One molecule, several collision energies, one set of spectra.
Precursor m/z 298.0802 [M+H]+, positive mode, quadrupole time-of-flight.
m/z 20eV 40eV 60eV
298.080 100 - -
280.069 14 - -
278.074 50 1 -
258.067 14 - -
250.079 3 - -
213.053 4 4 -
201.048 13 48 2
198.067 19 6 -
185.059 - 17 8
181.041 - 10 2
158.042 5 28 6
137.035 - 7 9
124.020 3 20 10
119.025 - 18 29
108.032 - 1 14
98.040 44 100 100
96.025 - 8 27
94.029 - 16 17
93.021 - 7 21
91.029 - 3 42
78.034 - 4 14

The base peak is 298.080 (C13H11F3N3O2+) when the collision energy is low and 98.040 (C5H5FN+) when it is high.
1. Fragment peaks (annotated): 280.069 C13H9F3N3O+, 278.074 C13H10F2N3O2+, 258.067 C13H9FN3O2+, 201.048 C8H7F2N2O2+, 158.042 C7H6F2NO+, 124.020 C6H3FNO+, 108.032 C5H4N2O+, 98.040 C5H5FN+
2. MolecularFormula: C13H10F3N3O2
3. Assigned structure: O=C(Nc1cccc(OCC(F)F)n1)c1ccncc1F
